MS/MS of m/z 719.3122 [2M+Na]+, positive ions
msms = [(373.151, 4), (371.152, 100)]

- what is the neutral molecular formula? C17H24N4O2S
- Instrument: Bruker timsTOF Pro 2
- Which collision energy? 40 eV
- Collision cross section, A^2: 257.8
